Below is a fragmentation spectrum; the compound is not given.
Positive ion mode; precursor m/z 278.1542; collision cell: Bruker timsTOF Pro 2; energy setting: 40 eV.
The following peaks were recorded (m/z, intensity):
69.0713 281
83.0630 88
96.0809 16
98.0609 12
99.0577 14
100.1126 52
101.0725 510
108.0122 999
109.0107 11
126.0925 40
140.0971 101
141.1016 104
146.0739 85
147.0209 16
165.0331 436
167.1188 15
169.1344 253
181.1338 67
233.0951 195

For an [M+H]+ ion, the uncharged species has mass 278.1542 - 1.0073 = 277.1469 Da.
The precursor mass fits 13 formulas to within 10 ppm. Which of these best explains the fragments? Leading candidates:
C9H17F2N7O +2.4 ppm, 83%
C11H23N3O3S +3.3 ppm, 90%
C12H16FN7 +6.5 ppm, 76%
C13H24ClNO3 +8.8 ppm, 34%
Record: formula C11H23N3O3S; mass accuracy +3.3 ppm; RDBE 2; chosen by fragment support.
Observed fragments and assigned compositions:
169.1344 C9H17N2O+, loss of C2H7NO2S
165.0331 C4H9N2O3S+, loss of C7H15N
108.0122 C2H6NO2S+, loss of C9H18N2O
101.0725 C4H9N2O+, loss of C7H15NO2S
69.0713 C5H9+, loss of C6H15N3O3S
Matched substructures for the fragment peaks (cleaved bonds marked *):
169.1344 *CCNC(=O)N(C)CC1CCC1
108.0122 *S(=O)(=O)NCC
69.0713 *CC1CCC1
So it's CCNS(=O)(=O)CCNC(=O)N(C)CC1CCC1, which fits C11H23N3O3S.
